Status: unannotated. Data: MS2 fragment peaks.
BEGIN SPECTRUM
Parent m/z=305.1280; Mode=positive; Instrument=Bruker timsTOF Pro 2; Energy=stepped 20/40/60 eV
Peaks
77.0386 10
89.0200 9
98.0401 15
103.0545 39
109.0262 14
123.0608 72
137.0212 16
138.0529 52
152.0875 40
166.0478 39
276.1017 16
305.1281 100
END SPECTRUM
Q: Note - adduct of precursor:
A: [M+H]+
Q: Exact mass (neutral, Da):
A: 304.1199
Q: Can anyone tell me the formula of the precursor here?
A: C14H17F4N2O+
Q: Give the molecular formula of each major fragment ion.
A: 166.0478 C6H7F3NO+; 152.0875 C9H11FN+; 138.0529 C5H7F3N+; 123.0608 C8H8F+; 103.0545 C8H7+
Q: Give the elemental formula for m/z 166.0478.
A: C6H7F3NO+
Q: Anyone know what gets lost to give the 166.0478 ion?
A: C8H10FN
Q: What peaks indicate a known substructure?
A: 77.0386 = phenyl
Q: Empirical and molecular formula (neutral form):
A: C14H16F4N2O
Q: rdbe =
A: 6
Q: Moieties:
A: amide; secondary amine; benzene ring; pyrrolidine; trifluoromethyl; aryl fluoride
Q: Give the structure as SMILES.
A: O=C(NCCc1ccccc1F)C1CNCC1C(F)(F)F
